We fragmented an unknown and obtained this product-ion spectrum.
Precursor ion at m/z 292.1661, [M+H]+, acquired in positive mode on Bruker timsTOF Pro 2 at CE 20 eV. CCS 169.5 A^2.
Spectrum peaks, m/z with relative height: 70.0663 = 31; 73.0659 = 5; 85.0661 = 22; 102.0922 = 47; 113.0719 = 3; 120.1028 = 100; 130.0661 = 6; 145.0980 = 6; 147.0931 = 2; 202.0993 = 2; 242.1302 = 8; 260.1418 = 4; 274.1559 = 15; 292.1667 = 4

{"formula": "C15H21N3O3", "smiles": "COCC(C)(O)CNC(=O)NC(C)c1cccc(C#N)c1"}
